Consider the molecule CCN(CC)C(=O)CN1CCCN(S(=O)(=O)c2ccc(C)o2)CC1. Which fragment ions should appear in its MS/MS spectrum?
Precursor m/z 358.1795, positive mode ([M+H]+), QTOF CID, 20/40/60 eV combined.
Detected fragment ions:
**High [> 30 %]** 95.050, 257.096, 358.180
**Mid [5–30 %]** 82.065, 111.092, 112.100, 144.996, 214.054
CCS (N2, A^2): 185.0
